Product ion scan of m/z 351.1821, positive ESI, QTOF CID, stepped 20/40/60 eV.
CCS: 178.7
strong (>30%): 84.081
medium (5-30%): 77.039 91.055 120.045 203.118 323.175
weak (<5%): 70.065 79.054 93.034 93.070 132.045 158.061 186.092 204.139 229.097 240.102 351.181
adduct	[M+H]+
formula	C20H22N4O2
groups	amide, benzene ring, piperidine, alkyne
smiles	C#CCCC1(CCC(=O)N2CCCCC2c2nc3ccccc3o2)N=N1
